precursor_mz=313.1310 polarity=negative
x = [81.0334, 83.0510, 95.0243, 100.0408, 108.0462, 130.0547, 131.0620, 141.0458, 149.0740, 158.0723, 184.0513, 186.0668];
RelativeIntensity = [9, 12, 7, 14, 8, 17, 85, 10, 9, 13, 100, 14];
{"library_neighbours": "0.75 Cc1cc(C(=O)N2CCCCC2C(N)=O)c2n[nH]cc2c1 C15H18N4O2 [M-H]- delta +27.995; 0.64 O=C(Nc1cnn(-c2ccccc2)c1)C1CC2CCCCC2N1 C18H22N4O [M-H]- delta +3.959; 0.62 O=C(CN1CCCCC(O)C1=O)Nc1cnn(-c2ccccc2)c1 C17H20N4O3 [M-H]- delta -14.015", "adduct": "[M-H]-", "formula": "C16H18N4O3", "smiles": "CC(=O)N1CC(O)CC1C(=O)Nc1cnn(-c2ccccc2)c1", "instrument": "Bruker timsTOF Pro 2", "collision_energy": "60 eV", "ccs": "188.8"}
